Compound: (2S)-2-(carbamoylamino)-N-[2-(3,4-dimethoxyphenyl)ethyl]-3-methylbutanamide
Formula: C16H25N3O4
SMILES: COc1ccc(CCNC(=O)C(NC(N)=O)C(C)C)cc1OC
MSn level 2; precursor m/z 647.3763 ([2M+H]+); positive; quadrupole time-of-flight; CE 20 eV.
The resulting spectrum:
Tall (over 30%): 324.1919
Medium (5 to 30%): 281.1856, 182.1172
Short (up to 5%): 143.0804, 182.1279, 182.1132
Collision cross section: 236.7
